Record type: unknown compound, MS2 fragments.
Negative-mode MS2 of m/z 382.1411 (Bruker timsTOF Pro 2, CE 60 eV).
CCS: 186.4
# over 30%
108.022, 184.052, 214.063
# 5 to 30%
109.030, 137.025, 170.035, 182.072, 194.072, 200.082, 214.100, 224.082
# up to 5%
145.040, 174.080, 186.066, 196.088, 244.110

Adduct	[M-H]-
Formula	C20H21N3O5
Smiles	CC1C(=O)Nc2cc(C(=O)NCCOc3ccc4c(c3)OCO4)ccc2N1C
